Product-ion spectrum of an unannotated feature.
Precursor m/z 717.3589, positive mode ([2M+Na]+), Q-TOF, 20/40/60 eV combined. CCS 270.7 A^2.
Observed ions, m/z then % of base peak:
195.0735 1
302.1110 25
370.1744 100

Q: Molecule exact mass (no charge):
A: 347.1845
Q: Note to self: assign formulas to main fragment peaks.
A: 370.1744 C18H25N3NaO4+; 302.1110 C13H17N3NaO4+
Q: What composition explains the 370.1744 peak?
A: C18H25N3NaO4+
Q: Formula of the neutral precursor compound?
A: C18H25N3O4
Q: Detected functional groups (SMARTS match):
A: amide; pyridine; morpholine
Q: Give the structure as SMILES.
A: O=C(C)N1CCOCC1C(=O)NCc1cccnc1OC1CCCC1
